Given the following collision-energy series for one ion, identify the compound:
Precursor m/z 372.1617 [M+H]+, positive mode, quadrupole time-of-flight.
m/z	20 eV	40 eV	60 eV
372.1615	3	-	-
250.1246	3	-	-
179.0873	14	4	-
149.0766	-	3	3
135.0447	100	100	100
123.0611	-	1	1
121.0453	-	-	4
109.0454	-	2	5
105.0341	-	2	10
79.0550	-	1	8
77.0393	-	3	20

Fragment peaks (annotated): 179.0873 C11H12FO+. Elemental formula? C21H22FNO4. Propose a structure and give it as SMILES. CN(Cc1ccc2c(c1)OCO2)C(=O)C1(c2ccc(F)cc2)CCOCC1.
